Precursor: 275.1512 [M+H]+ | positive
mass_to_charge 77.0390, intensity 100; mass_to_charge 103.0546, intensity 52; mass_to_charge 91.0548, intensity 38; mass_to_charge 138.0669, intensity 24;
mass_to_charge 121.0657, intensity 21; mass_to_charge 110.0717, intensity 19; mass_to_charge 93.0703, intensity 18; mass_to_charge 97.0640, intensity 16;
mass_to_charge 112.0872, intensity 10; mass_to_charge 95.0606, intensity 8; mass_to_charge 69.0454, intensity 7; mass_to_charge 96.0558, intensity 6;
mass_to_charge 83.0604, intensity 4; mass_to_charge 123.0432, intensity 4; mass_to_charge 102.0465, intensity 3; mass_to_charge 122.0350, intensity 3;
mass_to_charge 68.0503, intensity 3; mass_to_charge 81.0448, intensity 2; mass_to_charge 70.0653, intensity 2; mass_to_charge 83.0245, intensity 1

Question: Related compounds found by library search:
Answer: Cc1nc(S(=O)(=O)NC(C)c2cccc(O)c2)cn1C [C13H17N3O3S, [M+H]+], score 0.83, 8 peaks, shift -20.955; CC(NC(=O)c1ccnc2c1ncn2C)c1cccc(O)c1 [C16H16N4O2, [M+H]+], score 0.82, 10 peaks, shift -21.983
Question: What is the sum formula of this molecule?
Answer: C14H18N4O2
Question: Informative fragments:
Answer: 91.0548 = benzyl/tropylium, 77.0390 = phenyl
Question: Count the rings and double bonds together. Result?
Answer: 8
Question: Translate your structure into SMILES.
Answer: c1cc(O)ccc1CCNC(=O)Nc1cc(C)n(C)n1
Question: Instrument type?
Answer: Bruker timsTOF Pro 2
Question: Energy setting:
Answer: 60 eV
Question: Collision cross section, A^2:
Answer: 162.2
